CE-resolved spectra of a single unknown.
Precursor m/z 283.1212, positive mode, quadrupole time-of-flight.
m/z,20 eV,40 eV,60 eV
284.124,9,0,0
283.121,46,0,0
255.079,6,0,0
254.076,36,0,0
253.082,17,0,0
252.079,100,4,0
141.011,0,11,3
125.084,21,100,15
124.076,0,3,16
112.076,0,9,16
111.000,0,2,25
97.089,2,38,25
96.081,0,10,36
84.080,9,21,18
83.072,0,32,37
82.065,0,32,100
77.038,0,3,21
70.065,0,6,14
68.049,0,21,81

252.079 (C13H15ClNO2+) dominates at low energy and 82.065 (C5H8N+) at high energy.
Which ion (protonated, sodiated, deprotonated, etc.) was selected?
[M+H]+
What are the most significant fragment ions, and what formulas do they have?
252.079 C13H15ClNO2+; 141.011 C7H6ClO+; 125.084 C7H11NO+; 124.076 C7H10NO+; 112.076 C6H10NO+; 111.000 C6H4Cl+; 97.089 C6H11N+; 96.081 C6H10N+
Candidate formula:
C14H19ClN2O2
Compound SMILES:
CNCC1CCCN1C(=O)COc1ccccc1Cl
